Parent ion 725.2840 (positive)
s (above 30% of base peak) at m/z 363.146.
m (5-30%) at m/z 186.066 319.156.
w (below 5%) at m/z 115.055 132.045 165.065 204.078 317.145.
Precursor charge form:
[2M+H]+
Deduce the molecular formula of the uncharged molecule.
C20H18N4O3
Which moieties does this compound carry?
carboxylic acid; amide; benzene ring
Candidate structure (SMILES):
Cc1cc(-n2cncn2)ccc1C(=O)N1Cc2ccccc2CC1C(=O)O
Instrument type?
Bruker timsTOF Pro 2
Energy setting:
20/40/60 eV combined
CCS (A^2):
270.4
